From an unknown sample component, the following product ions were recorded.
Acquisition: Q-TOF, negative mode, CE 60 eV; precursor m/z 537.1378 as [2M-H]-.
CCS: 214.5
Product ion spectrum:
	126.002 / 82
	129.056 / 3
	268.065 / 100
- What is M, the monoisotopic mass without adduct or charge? 269.0722
- Give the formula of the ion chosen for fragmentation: C24H29N2O8S2-
- Major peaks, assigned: 268.065 C12H14NO4S-; 129.056 C6H9O3-; 126.002 C5H4NOS-
- m/z 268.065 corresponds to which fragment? C12H14NO4S-
- Molecular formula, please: C12H15NO4S
- In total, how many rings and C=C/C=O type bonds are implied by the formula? 6
- Contained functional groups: carboxylic acid; amide; thiophene
- Structure, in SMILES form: O=C(NCC1(C(=O)O)CCOCC1)c1ccsc1
